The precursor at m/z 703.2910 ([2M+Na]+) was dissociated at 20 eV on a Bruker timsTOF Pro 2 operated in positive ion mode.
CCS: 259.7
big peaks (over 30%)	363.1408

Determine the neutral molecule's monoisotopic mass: 340.1511
What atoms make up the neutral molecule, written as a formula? C16H19F3N4O
